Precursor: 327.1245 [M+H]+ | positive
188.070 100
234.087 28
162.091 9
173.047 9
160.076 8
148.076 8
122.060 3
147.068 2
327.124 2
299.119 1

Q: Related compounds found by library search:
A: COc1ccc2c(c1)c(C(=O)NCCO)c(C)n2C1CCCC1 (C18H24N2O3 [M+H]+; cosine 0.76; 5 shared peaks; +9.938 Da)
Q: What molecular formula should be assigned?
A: C17H15FN4O2
Q: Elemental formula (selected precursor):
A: C17H16FN4O2+
Q: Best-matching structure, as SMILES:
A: COc1ccc(-n2nnc(C(=O)Nc3ccccc3F)c2C)cc1
Q: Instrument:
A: Orbitrap ID-X
Q: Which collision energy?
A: 20% (normalized)
